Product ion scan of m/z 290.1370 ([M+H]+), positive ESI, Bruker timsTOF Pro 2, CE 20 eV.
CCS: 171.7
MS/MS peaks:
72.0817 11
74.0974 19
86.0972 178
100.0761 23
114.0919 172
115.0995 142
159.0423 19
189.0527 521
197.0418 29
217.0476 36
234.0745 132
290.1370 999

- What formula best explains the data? C14H18F3NO2
- Any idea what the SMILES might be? Cc1cc(C(F)(F)F)ccc1OCC(=O)NCC(C)C
- What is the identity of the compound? 2-[2-methyl-4-(trifluoromethyl)phenoxy]-N-(2-methylpropyl)acetamide
